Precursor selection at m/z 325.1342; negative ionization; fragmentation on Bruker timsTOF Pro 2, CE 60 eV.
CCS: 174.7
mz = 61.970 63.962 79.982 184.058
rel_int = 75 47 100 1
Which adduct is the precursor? [M-H]-
Neutral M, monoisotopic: 326.1413
Formula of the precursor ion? C14H21N4O3S-
Which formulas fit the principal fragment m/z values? 79.982 H2NO2S-; 63.962 O2S-; 61.970 NOS-
Assignment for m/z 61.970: NOS-
Which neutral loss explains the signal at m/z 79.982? C14H19N3O
What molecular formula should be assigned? C14H22N4O3S
double_bond_equivalents: 6
Which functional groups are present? amide; sulfonamide; pyridine; piperidine
Which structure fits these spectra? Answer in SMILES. C1CCCN(c2ncccc2C(=O)NCC(C)S(N)(=O)=O)C1
Can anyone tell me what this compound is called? 2-(piperidin-1-yl)-N-(2-sulfamoylpropyl)pyridine-3-carboxamide
